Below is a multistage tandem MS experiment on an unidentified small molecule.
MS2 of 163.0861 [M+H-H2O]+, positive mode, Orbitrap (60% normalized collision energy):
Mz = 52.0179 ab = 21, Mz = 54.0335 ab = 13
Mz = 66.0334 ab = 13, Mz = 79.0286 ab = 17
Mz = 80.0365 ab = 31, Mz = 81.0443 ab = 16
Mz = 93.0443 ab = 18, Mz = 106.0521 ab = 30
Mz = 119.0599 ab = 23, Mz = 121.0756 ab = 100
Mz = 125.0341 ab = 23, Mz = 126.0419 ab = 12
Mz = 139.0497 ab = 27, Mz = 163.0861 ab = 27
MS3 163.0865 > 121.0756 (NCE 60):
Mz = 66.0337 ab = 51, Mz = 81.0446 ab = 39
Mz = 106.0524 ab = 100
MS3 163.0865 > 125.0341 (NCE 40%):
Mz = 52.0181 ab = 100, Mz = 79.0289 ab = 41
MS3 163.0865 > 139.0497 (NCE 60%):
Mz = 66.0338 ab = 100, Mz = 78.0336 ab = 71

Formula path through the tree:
C9H11N2O+ -(C2H2O)-> C7H9N2+
Predicted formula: C9H12N2O2
Give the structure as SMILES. CC1CCCc2ncc(C(=O)O)n21
